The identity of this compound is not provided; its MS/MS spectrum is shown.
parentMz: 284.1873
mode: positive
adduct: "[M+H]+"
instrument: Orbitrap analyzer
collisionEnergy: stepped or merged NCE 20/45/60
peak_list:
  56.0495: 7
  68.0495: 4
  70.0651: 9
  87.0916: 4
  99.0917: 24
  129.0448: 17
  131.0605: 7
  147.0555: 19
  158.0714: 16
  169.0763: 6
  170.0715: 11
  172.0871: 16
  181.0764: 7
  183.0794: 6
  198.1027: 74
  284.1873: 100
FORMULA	C16H21N5
SMILES	c1ccc2nc(N3CCC(N4CCNCC4)C3)cnc2c1
